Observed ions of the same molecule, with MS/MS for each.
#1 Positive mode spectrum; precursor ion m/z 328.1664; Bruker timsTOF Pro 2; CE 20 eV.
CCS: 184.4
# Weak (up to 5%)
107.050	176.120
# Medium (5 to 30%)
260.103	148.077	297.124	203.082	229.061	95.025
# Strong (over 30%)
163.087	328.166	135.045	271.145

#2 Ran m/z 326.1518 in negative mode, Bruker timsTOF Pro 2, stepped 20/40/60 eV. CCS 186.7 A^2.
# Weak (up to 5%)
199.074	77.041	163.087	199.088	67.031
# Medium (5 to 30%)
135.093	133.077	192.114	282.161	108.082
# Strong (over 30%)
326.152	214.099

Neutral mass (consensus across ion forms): 327.1591 from 328.1664 as [M+H]+; 327.1591 from 326.1518 as [M-H]-
Q: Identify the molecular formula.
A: C18H21N3O3
Q: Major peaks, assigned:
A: from the [M+H]+ precursor, 297.124 C17H17N2O3+, 260.103 C13H14N3O3+, 163.087 C9H11N2O+, 148.077 C9H10NO+, 135.045 C8H7O2+
Q: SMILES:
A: CN(Cc1ccc(C(=O)O)cc1)C(=O)c1ccn(C2CCCC2)n1
Q: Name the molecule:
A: 4-{[1-(1-cyclopentyl-1H-pyrazol-3-yl)-N-methylformamido]methyl}benzoic acid
